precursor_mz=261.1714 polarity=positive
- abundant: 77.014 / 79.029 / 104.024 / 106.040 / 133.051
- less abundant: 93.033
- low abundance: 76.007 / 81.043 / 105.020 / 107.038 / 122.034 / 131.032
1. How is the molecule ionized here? [M+H]+
2. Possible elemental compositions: C14H20N4O (+1.6 ppm), C14H28S2 (+3.4 ppm), C13H25ClN2O (-5.4 ppm), C9H20F4N4 (+6.6 ppm), C7H17FN10 (+7.5 ppm); 8 CHNOPSFCl formulas within 10 ppm
3. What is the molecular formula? C14H20N4O
4. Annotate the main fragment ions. 133.051 C6H5N4+, 106.040 C5H4N3+, 104.024 C5H2N3+, 79.029 C4H3N2+, 77.014 C4HN2+
5. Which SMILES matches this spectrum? CC(C)(C)C1OCCC1CNc1cnc(C#N)cn1
6. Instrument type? Bruker timsTOF Pro 2
7. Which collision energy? 60 eV
8. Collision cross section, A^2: 163.2
